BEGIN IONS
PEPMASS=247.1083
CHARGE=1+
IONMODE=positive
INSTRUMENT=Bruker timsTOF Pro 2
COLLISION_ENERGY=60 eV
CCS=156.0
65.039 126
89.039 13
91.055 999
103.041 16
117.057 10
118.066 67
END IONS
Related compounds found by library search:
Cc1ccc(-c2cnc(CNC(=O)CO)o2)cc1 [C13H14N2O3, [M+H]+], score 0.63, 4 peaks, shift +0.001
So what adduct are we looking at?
[M+H]+
Molecular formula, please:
C13H14N2O3
Major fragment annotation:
91.055 C7H7+
Q: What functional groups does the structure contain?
ester, benzene ring, pyrazole
2D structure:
CCOC(=O)c1nn(-c2ccc(C)cc2)cc1O
Assigned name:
ethyl 4-hydroxy-1-(4-methylphenyl)-1H-pyrazole-3-carboxylate
